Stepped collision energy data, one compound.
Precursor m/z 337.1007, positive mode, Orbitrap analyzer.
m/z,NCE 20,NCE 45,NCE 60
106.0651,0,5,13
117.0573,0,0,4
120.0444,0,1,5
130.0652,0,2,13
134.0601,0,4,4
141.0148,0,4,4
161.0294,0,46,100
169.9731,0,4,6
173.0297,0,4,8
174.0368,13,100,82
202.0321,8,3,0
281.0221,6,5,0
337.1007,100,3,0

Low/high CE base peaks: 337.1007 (C19H17N2O2S+) / 161.0294 (C9H7NS+).
{"adduct": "[M+H]+", "formula": "C19H16N2O2S", "smiles": "CC(=O)Nc1ccc(C(=O)CSc2cccc3cccnc23)cc1"}
